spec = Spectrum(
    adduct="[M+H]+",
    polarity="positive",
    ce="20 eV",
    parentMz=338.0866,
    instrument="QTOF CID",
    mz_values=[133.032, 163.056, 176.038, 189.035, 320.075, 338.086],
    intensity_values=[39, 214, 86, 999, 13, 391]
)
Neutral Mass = 337.0784
Precursor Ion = C16H17FNO4S+
Formula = C16H16FNO4S
Rdbe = 9
Groups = amide; sulfone; benzene ring; furan; aryl fluoride
Name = N-[(1,1-dioxo-1lambda6-thiolan-3-yl)methyl]-5-(2-fluorophenyl)furan-2-carboxamide
Smiles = o1c(C(=O)NCC2CCS(=O)(=O)C2)ccc1-c1ccccc1F
